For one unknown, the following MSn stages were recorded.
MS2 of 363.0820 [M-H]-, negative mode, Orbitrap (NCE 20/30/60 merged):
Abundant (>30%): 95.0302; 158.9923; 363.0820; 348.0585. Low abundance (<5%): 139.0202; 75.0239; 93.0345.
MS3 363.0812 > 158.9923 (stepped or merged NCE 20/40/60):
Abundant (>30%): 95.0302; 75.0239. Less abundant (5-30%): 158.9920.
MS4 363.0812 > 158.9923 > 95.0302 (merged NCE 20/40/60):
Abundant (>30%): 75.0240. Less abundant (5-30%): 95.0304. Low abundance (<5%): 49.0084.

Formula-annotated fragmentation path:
C17H16FN2O4S- -(C11H12N2O2)-> C6H4FO2S- -(O2S)-> C6H4F-
Proposed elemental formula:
C17H17FN2O4S
Structure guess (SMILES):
COc1ccc(NS(=O)(=O)c2ccccc2F)cc1N1CCCC1=O
